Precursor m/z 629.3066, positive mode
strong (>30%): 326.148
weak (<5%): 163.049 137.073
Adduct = [2M+Na]+
Formula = C16H21N3O3
Precursor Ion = C32H42N6NaO6+
Smiles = Cc1ccc2c(c1)OC(C)CN2C(=O)CN1CCNCC1=O
Instrument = Bruker timsTOF Pro 2
Collision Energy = 60 eV
Ccs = 251.2
